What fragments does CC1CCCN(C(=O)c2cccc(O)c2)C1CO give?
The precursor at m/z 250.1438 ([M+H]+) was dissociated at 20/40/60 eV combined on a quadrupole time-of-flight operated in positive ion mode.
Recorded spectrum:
93.035 388 C6H5O+
112.113 289 C7H14N+
121.029 999 C7H5O2+
232.134 30 C14H18NO2+
250.145 383 C14H20NO3+
